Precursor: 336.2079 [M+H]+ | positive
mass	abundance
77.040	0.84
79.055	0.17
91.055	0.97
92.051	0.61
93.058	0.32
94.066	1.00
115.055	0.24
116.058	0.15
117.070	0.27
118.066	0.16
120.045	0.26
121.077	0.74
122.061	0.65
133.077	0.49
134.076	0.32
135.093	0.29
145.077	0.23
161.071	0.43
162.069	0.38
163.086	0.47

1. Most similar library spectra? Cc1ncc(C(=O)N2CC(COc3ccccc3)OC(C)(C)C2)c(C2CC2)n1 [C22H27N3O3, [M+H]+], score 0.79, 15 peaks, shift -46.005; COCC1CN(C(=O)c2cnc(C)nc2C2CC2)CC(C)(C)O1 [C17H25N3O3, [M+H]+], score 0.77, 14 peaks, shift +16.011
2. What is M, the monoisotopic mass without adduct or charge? 335.1998
3. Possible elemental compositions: C13H27ClFN7 (+1.7 ppm), C21H25N3O (+2.6 ppm), C16H31FNO3P (-5.8 ppm), C10H25N9O4 (-6.9 ppm), C14H30N3O4P (+9.6 ppm); 19 CHNOPSFCl formulas within 10 ppm
4. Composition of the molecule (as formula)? C21H25N3O
5. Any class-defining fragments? 91.055 = benzyl/tropylium, 77.040 = phenyl
6. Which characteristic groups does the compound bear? amide, benzene ring, piperidine, pyrimidine
7. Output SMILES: Cc1ncc(C(=O)N2CCC(c3ccccc3)CC2C)c(C2CC2)n1
8. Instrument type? Bruker timsTOF Pro 2
9. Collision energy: 60 eV
10. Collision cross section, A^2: 190.8
